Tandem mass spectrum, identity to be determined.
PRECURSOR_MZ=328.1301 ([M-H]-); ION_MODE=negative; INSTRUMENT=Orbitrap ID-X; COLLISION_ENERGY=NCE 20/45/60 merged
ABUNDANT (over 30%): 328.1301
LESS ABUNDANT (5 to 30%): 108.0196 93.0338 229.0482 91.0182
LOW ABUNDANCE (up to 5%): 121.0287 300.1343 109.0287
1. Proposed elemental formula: C17H19N3O4
2. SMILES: c12ccc(C(=O)Nc3cnn(CC4CCOCC4)c3)cc1OCO2
